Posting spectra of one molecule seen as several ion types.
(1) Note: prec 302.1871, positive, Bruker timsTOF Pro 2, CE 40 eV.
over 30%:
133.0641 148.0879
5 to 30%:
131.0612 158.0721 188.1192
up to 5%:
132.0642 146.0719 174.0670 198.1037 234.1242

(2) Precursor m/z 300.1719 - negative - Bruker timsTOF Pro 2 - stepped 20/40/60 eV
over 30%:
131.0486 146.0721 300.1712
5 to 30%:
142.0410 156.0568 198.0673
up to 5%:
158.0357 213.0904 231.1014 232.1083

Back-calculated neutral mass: 301.1798 from 302.1871 as [M+H]+; 301.1792 from 300.1719 as [M-H]-.
{"formula": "C17H23N3O2", "fragments": "from the [M-H]- precursor, 198.0673 C11H8N3O-, 158.0357 C8H4N3O-, 156.0568 C9H6N3-, 146.0721 C8H8N3-, 142.0410 C8H4N3-", "smiles": "CCC(OC1CCCC1)C(=O)Nc1cc(C#N)ccc1NC", "name": "N-[5-cyano-2-(methylamino)phenyl]-2-(cyclopentyloxy)butanamide"}
